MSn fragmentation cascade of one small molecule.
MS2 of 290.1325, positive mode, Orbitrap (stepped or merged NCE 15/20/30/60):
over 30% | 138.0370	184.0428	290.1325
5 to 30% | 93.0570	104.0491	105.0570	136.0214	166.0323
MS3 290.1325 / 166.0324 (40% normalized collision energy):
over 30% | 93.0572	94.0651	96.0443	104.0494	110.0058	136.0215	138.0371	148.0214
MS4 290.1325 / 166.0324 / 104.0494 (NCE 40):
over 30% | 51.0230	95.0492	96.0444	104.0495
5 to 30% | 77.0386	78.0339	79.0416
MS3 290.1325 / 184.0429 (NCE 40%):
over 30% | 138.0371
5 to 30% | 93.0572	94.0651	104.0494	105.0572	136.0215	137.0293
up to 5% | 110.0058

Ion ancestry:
C15H20N3OS+, minus C7H12N2 gives C8H8NOS+, minus CH2OS gives C7H6N+
- Adduct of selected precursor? [M+H]+
- State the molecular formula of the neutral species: C15H19N3OS
- Structure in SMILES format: CCSc1cccnc1C(=O)N1CCC(C)(C#N)CC1
